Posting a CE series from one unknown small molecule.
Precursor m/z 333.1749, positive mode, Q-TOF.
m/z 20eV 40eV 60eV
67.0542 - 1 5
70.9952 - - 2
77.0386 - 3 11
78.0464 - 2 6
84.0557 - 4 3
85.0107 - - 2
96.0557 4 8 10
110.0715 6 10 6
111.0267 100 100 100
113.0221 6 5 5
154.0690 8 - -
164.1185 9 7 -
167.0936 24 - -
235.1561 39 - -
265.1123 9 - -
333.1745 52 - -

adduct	[M+H]+
fragments	235.1561 C12H19N4O+; 167.0936 C7H11N4O+; 111.0267 C6H7S+; 110.0715 C5H8N3+; 96.0557 C4H6N3+
formula	C17H24N4OS
smiles	Cc1ccsc1CN(C)CC(=O)Nc1ccnn1C1CCCC1
